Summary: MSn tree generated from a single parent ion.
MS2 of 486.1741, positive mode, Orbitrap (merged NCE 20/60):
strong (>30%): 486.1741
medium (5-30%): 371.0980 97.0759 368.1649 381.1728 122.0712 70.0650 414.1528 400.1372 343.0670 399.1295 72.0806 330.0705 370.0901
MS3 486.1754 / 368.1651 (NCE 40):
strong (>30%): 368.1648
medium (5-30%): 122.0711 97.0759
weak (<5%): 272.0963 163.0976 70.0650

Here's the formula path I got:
C22H28N7O2S2+, minus C4H6O2S gives C18H22N7S+
Question: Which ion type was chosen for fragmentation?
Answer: [M+H]+
Question: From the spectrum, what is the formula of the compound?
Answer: C22H27N7O2S2
Question: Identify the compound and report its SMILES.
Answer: C1CCN(c2nc(Nc3ccc4nc(SCC(=O)OCC)sc4c3)nc(N3CCCC3)n2)C1
